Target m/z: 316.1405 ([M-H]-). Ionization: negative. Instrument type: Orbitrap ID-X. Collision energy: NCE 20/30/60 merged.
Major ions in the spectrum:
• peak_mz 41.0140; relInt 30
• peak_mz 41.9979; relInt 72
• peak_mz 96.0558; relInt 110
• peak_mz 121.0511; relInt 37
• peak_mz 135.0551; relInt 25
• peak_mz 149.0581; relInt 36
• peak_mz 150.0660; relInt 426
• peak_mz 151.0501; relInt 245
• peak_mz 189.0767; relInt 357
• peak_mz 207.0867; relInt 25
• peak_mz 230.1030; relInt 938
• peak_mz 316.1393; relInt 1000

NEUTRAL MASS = 317.1488
CANDIDATE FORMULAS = C9H20N9O2P (+0.1 ppm), C14H23NO7 (+1.0 ppm), C13H21F2N5S (-2.5 ppm), C15H19N5O3 (-3.2 ppm); 16 CHNOPSFCl formulas within 5 ppm
FORMULA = C15H19N5O3
DIAGNOSTIC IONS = 41.9979 = cyanate
SMILES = c1(-n2nc(C)cc2NC(=O)COCC)nc(=O)c2c([nH]1)CCC2
NAME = 2-ethoxy-N-(3-methyl-1-(4-oxo-4,5,6,7-tetrahydro-3H-cyclopenta(d)pyrimidin-2-yl)-1H-pyrazol-5-yl)acetamide
